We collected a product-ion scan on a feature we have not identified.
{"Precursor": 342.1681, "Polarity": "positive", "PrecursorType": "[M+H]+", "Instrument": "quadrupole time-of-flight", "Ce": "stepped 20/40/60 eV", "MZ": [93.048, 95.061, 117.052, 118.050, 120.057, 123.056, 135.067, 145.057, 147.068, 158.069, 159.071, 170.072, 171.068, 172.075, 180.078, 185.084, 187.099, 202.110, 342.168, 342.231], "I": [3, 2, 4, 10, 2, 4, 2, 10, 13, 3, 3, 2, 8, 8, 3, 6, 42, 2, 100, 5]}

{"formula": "C16H19N7O2", "smiles": "Cn1c(N2CCC(Nc3cccc4nncn34)C2)cc(=O)n(C)c1=O"}
